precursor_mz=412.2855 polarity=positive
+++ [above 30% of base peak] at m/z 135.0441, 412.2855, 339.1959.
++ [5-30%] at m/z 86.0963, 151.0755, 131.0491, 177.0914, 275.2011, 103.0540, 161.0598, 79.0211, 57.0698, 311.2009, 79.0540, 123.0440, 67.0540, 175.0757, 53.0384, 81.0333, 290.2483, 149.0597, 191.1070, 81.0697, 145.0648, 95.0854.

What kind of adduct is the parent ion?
[M+H]+
Write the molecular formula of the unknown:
C26H37NO3
Fragment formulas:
339.1959 C22H27O3+; 177.0914 C11H13O2+; 161.0598 C10H9O2+; 135.0441 C8H7O2+; 131.0491 C9H7O+; 103.0540 C8H7+; 86.0963 C5H12N+; 57.0698 C4H9+
Structural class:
Benzodioxoles
Present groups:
amide; benzene ring; long alkyl chain
Any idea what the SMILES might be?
CC(C)CNC(=O)C=CC=CCCCCCCCCC=Cc1ccc2c(c1)OCO2
Identified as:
Brachystamide b
Source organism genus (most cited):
Piper
MS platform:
Orbitrap ID-X
Which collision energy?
stepped or merged NCE 20/30/60
